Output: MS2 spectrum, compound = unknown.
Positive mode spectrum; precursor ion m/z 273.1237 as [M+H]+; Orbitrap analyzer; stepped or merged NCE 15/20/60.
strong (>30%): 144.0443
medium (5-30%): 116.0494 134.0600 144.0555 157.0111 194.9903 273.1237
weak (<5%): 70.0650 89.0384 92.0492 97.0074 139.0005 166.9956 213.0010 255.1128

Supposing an [M+H]+ ion, M works out to 273.1237 - 1.0073 = 272.1164 Da.
With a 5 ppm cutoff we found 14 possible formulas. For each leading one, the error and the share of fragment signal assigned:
C7H18ClFN6O2 +0.2 ppm, 68%
C15H16N2O3 +1.2 ppm, 77%
C8H16N8OS -1.3 ppm, 23%
C12H17FN2O4 -3.0 ppm, 15%
C10H17ClN6O +4.4 ppm, 15%
C15H16N2O3 was retained as the molecular formula: +1.2 ppm, RDBE 9, best fragment agreement.
Can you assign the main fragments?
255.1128 C15H15N2O2+, loss of water (H2O)
144.0443 C9H6NO+, loss of C6H11NO2
116.0494 C8H6N+, loss of C7H11NO3
Assign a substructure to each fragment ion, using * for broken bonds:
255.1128 *C(=O)CC1CCCN1C(=O)c1ccc2cc[nH]c2c1
144.0443 *C(=O)c1ccc2cc[nH]c2c1
116.0494 *c1ccc2cc[nH]c2c1
ID: O=C(O)CC1CCCN1C(=O)c1ccc2cc[nH]c2c1  FORMULA: C15H16N2O3
